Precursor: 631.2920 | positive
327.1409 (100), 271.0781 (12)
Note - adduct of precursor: [2M+Na]+
Monoisotopic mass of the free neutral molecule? 304.1511
Q: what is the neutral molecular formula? C13H19F3N4O
Precursor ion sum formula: C26H38F6N8NaO2+
Annotated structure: CC(C)(C)n1cc(C(=O)N(CC(F)(F)F)C2CCC2)nn1
Which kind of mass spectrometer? Bruker timsTOF Pro 2
Energy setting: 40 eV
CCS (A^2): 251.7
